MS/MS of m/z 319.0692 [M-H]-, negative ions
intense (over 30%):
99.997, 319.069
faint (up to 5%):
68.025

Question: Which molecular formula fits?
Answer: C14H16N4OS2
Question: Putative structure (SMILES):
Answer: c1(C(c2ccsc2)N2CCCCC2)sc2ncnn2c1O
Question: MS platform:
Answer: Orbitrap ID-X
Question: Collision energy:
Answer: NCE 20
